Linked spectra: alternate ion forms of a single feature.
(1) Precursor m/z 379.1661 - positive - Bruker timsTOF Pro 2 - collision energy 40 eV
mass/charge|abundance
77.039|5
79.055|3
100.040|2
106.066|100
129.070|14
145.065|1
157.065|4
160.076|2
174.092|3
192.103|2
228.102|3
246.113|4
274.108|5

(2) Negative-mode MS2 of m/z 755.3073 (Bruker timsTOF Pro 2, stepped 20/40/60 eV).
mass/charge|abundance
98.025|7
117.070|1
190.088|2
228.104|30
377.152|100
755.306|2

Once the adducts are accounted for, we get 378.1588 from 379.1661 as [M+H]+, 378.1573 from 755.3073 as [2M-H]-.
1. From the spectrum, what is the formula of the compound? C22H22N2O4
2. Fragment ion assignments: from the [2M-H]- precursor, 377.152 C22H21N2O4-; 228.104 C14H14NO2-; 98.025 C4H4NO2-
3. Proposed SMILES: O=C(O)C1CN(C(=O)C2CC(=O)N(c3ccccc3)C2)CC1c1ccccc1
